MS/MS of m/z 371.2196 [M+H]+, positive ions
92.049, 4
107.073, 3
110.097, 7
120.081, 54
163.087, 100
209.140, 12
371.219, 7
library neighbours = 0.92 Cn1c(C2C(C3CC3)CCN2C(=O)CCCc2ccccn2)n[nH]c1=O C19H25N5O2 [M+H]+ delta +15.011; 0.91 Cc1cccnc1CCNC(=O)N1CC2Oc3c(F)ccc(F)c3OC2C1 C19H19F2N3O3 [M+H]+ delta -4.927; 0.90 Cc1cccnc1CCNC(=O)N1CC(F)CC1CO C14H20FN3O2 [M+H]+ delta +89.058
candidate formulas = C13H32Cl2N8 (-1.0 ppm), C19H26N6O2 (+1.6 ppm), C27H27F (+7.1 ppm), C16H30N6O2S (-7.5 ppm); 51 CHNOPSFCl formulas within 10 ppm
formula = C19H26N6O2
fragments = 209.140 C10H17N4O+, 163.087 C9H11N2O+, 120.081 C8H10N+
smiles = Cc1ccc(CCNC(=O)N2CCC(C3CC3)C2c2n[nH]c(=O)n2C)nc1
instrument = Bruker timsTOF Pro 2
collision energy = stepped 20/40/60 eV
ccs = 183.5
